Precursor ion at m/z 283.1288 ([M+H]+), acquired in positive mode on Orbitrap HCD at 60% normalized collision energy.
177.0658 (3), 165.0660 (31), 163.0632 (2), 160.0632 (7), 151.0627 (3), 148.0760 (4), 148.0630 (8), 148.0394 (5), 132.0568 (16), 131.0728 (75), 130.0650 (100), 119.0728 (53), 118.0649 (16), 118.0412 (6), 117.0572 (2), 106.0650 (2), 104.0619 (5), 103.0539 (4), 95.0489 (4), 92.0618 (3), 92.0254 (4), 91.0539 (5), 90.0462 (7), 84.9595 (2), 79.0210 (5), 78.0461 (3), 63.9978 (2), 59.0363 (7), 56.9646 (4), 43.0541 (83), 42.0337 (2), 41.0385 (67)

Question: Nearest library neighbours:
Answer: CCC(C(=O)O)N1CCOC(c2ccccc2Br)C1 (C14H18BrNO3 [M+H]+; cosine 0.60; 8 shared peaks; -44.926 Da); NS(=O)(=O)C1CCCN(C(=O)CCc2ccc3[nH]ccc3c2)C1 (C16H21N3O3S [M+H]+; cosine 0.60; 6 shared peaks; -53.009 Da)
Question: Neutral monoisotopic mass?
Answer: 282.1216
Question: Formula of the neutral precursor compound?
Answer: C13H18N2O5
Question: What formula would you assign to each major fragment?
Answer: 131.0728 C9H9N+; 130.0650 C9H8N+; 119.0728 C8H9N+; 43.0541 C3H7+; 41.0385 C3H5+
Question: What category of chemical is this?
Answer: Benzene and substituted derivatives
Question: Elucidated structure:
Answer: CC(C)C(=O)NC(CO)C(O)c1ccc([N+](=O)[O-])cc1
Question: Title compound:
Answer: Corynecin III
